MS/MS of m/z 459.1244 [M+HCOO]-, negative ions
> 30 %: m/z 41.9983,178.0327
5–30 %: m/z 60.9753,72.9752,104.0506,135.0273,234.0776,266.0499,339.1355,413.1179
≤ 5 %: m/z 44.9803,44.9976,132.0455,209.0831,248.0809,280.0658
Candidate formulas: C22H18N6OS (-0.2 ppm), C20H23N4O2PS (-4.2 ppm), C9H22F4N8O2S2 (+4.5 ppm), C15H22ClF3N4O4 (-4.8 ppm); 109 CHNOPSFCl formulas within 5 ppm
Identify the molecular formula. C22H18N6OS
Q: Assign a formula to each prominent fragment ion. 413.1179 C22H17N6OS-, 266.0499 C13H8N5S-, 178.0327 C9H8NOS-, 72.9752 C2HOS-, 41.9983 CNO-
Which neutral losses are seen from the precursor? CH2O2 (formic acid from the adduct) to 413.1179
What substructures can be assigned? amide; thioether; benzene ring; pyrazole
Structure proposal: O=C(CSc1nnc2c3cc(-c4ccccc4)nn3ccn12)NCc1ccccc1
Name: N-BENZYL-2-[(9-PHENYLPYRAZOLO[1,5-A][1,2,4]TRIAZOLO[3,4-C]PYRAZIN-3-YL)SULFANYL]ACETAMIDE
Instrument: Orbitrap ID-X, MSn scans merged into one pseudo-MS2
Collision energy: NCE 15/20/40/60 merged
